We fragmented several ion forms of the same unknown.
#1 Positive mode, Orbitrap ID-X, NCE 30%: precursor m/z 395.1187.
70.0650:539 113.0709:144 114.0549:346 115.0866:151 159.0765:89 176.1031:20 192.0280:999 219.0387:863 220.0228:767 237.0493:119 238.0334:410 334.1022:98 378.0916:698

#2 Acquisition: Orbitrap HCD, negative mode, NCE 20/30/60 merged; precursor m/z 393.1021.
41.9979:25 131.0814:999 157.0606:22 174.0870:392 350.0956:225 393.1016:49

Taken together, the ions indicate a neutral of 394.1114 from 395.1187 as [M+H]+, 394.1094 from 393.1021 as [M-H]-.
Q: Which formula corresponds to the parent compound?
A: C17H19FN4O4S
Q: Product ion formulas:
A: from the [M+H]+ precursor, 378.0916 C17H17FN3O4S+, 220.0228 C11H7FNOS+, 219.0387 C11H8FN2S+, 192.0280 C10H7FNS+, 70.0650 C4H8N+
Q: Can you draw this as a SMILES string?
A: O=C(Cc1csc(-c2ccccc2F)n1)NC(CCCNC(N)=O)C(=O)O
